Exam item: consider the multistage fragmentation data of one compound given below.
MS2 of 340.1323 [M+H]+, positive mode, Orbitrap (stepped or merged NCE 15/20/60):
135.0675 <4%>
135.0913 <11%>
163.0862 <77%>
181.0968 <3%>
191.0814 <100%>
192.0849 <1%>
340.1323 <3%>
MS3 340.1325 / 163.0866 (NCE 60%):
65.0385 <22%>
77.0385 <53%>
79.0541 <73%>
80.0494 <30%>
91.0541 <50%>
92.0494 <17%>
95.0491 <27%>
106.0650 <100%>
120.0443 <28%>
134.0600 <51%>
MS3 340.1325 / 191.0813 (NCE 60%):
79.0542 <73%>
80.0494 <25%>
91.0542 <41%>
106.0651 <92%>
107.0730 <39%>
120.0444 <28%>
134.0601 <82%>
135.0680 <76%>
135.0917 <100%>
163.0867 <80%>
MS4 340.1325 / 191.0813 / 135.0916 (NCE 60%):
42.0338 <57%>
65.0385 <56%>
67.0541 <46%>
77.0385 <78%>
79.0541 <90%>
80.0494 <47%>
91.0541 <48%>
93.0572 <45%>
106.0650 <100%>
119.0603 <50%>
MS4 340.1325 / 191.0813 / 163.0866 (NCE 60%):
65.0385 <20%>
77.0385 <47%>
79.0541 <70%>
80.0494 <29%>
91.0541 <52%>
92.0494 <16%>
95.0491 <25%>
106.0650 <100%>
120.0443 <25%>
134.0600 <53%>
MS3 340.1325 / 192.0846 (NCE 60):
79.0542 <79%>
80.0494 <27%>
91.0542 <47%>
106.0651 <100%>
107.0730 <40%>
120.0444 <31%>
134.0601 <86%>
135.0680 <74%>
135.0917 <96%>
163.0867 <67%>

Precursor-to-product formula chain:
C15H22N3O4S+, minus C6H11NO3S gives C9H11N2O+
C15H22N3O4S+, minus C5H11NO2S gives C10H11N2O2+, minus C2O2 gives C8H11N2+
C15H22N3O4S+, minus C5H11NO2S gives C10H11N2O2+, minus CO gives C9H11N2O+
{"formula": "C15H21N3O4S", "smiles": "CSCCC(NC(=O)Cn1nc2c(cc1=O)CCCC2)C(=O)O"}
